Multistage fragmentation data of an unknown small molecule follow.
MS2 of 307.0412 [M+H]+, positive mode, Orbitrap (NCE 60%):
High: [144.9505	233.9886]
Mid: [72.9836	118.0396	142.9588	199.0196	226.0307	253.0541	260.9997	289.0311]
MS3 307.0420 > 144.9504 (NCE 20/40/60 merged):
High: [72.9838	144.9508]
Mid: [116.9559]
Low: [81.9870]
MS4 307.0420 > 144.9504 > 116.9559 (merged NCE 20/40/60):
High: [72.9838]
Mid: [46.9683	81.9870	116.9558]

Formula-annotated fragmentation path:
C13H12ClN4OS+ -(C8H10N4)-> C5H2ClOS+ -(CO)-> C4H2ClS+
Which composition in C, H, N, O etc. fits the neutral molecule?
C13H11ClN4OS
Which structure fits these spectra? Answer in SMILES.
CCc1nc2c(NC(=O)c3ccc(Cl)s3)cccn2n1
Can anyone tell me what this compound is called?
5-CHLORO-N-{2-ETHYL-[1,2,4]TRIAZOLO[1,5-A]PYRIDIN-8-YL}THIOPHENE-2-CARBOXAMIDE
